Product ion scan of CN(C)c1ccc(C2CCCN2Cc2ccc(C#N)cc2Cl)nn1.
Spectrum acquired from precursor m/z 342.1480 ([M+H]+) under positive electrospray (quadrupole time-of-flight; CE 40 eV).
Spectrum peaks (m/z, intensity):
124.0872 26
150.0110 78
164.1187 100
176.1186 33
179.0373 10
219.0688 24
